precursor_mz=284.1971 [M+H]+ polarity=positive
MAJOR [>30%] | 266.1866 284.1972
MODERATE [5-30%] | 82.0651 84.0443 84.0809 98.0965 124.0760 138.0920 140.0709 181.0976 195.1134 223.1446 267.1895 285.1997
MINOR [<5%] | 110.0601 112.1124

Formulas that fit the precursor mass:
C14H25N3O3 (+0.8 ppm), C12H22FN7 (-7.9 ppm), C14H25F4N (-8.8 ppm); 9 CHNOPSFCl formulas within 10 ppm
Best-fit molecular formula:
C14H25N3O3
What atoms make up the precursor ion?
C14H26N3O3+
Can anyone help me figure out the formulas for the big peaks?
266.1866 C14H24N3O2+; 181.0976 C9H13N2O2+; 124.0760 C7H10NO+
What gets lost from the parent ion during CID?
H2O (water) to 266.1866
Functional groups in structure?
amide, lactam, alcohol, tertiary amine
Candidate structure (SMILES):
C1CN(CC(C)(C)O)CCCN1C(=O)C1CNC(=O)C1
Instrument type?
Bruker timsTOF Pro 2
Collision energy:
stepped 20/40/60 eV
Collision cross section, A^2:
158.9
